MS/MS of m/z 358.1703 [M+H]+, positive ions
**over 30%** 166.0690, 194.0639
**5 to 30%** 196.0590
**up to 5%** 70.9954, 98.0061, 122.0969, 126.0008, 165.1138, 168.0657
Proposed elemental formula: C18H23N5OS. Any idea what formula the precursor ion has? C18H24N5OS+. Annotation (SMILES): Cc1nc(C2CCCC2)sc1C(=O)N1CCN(c2cccnn2)CC1. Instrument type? Bruker timsTOF Pro 2. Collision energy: 40 eV. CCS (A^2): 190.9.
